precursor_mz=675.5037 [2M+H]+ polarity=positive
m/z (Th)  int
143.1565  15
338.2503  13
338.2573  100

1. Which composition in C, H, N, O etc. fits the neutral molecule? C17H31N5O2
2. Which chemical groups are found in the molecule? methoxy, tertiary amine, urea, piperazine, pyrazole
3. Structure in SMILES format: COCCn1nc(C)c(NC(=O)N2CCN(C)CC2C(C)C)c1C
4. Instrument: Bruker timsTOF Pro 2
5. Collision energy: 20 eV
